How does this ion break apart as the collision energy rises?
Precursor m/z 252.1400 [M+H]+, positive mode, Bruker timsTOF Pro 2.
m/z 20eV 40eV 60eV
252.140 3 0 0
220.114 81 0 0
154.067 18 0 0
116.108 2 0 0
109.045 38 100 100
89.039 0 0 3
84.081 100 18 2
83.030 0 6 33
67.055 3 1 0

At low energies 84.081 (C5H10N+) dominates the spectrum; 109.045 (C7H6F+) does so at high energies.
Peak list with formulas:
220.114 C13H15FNO+; 154.067 C8H9FNO+; 109.045 C7H6F+; 84.081 C5H10N+
Molecular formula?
C14H18FNO2
Structure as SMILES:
COCC1CCC1NC(=O)Cc1cccc(F)c1
